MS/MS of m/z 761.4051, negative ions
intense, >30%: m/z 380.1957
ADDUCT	[2M-H]-
FORMULA	C22H27N3O3
INSTRUMENT	Bruker timsTOF Pro 2
COLLISION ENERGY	20 eV
CCS	281.2
